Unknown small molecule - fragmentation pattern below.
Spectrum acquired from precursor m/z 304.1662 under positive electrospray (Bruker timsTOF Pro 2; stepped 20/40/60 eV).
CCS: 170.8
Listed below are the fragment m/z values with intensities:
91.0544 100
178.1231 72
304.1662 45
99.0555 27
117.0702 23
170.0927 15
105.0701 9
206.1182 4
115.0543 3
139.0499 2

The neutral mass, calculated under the [M+H]+ assumption, is 304.1662 - 1.0073 = 303.1589 Da.
Searched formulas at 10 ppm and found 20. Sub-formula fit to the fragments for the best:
C16H21N3O3 +2.1 ppm, 99%
C10H22N7O2P +5.5 ppm, 99%
C9H18FN9O2 +7.2 ppm, 99%
Result: C16H21N3O3 (+2.1 ppm, RDBE 8). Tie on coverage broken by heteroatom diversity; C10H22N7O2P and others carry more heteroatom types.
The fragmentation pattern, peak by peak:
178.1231 C11H16NO+, loss of C5H6N2O2
170.0927 C7H12N3O2+, loss of C9H10O
117.0702 C9H9+, loss of C7H13N3O3
99.0555 C4H7N2O+, loss of C12H15NO2
91.0544 C7H7+, loss of C9H15N3O3; benzyl/tropylium
Possible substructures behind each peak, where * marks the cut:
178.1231 *CN(C)C(CO)Cc1ccccc1
170.0927 *N(C)CC(=O)Nc1cc(C)on1
117.0702 *CC(*)Cc1ccccc1
99.0555 *Nc1cc(C)on1
These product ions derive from n1oc(C)cc1NC(=O)CN(C)C(CO)Cc1ccccc1, molecular formula C16H21N3O3.
